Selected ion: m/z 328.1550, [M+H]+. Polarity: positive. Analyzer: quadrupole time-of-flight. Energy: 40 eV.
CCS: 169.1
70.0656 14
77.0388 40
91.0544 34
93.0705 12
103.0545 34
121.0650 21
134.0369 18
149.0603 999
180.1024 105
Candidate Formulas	C19H21NO4 (+2.0 ppm), C9H19F2N7O4 (+3.3 ppm), C11H26ClN5O2S (-5.7 ppm), C9H23Cl2N9 (+7.3 ppm), C19H22ClN3 (-7.6 ppm); 38 CHNOPSFCl formulas within 10 ppm
Formula	C19H21NO4
Groups	amide, phenol, benzene ring
Smiles	CCc1ccc(C(=O)N(C)CC2COc3ccccc3O2)c(O)c1
